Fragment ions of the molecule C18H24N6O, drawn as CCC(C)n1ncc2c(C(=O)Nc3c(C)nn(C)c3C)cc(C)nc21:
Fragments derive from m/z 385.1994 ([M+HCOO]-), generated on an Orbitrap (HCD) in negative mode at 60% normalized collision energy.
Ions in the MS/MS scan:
188.1186,"100" C11H14N3-
44.9977,"63"
97.0765,"57" C5H9N2-
132.0561,"55" C7H6N3-
131.0483,"31" C7H5N3-
132.0686,"19"
161.1084,"13"
116.0257,"12"
